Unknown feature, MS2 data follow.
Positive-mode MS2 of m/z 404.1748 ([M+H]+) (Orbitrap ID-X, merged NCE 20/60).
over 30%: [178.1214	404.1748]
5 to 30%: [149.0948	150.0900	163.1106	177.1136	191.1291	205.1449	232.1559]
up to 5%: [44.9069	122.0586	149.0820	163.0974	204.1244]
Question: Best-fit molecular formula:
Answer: C19H25N5O3S
Question: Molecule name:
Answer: 1-{2-ETHYL-2H,3H-IMIDAZO[1,2-C]PYRIMIDIN-7-YL}-4-(3-METHOXYBENZENESULFONYL)PIPERAZINE
Question: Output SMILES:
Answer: CCC1CN2C=NC(N3CCN(S(=O)(=O)c4cccc(OC)c4)CC3)=CC2=N1
